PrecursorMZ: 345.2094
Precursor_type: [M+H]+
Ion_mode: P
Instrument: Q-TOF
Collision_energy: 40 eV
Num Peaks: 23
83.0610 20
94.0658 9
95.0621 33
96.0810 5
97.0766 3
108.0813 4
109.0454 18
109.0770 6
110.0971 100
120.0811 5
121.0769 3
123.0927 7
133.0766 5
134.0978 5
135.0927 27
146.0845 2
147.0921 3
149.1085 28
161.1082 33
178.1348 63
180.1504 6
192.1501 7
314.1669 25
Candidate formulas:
C21H29ClN2 (+0.6 ppm), C19H25FN4O (+2.6 ppm), C18H30ClFN2O (-2.7 ppm), C21H28O4 (+9.8 ppm); 31 CHNOPSFCl formulas within 10 ppm
Which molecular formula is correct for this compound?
C19H25FN4O
Which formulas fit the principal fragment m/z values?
314.1669 C18H21FN3O+, 110.0971 C7H12N+, 83.0610 C4H7N2+
Characteristic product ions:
109.0454 = fluorobenzyl
Please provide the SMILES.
CN1CCCC(CNC(=O)Cc2ccccc2F)C1c1cncn1C
